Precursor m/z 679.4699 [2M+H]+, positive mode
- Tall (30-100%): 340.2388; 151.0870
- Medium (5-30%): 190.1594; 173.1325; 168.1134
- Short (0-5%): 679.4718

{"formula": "C21H29N3O", "smiles": "CN(C)C(=O)c1ccc(CNC2CC(C)(C)CCc3ccccc32)[nH]1", "instrument": "Bruker timsTOF Pro 2", "collision_energy": "20 eV", "ccs": "254.8"}
